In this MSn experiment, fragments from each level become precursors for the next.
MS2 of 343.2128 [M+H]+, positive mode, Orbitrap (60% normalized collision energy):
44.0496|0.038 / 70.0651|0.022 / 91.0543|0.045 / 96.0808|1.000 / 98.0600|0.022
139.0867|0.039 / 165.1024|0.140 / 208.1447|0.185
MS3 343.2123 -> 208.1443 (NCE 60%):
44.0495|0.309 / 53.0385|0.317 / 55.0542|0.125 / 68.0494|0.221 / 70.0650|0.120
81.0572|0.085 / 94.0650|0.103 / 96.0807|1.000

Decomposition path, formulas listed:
C19H27N4O2+ -(C8H9NO)-> C11H18N3O+
formula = C19H26N4O2
smiles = CC(C)c1nnc(C2CCN(CC(=O)NCc3ccccc3)CC2)o1
